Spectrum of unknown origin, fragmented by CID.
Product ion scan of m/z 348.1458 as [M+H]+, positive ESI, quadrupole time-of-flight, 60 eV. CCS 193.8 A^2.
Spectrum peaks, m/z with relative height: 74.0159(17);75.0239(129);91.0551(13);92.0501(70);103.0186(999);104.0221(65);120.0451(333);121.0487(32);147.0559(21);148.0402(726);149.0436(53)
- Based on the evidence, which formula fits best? C19H17N5O2
- What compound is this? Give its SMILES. NC(=O)c1ccc(C(=O)N2CC(n3cc(-c4ccccc4)nn3)C2)cc1
